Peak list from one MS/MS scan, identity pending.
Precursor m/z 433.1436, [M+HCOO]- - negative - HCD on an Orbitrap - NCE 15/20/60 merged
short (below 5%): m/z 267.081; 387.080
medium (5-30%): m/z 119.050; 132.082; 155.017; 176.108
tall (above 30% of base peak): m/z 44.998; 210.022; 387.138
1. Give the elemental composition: C20H24N2O4S
2. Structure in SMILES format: CC1CN(C(=O)NCc2ccc(S(C)(=O)=O)cc2)CC(c2ccccc2)O1
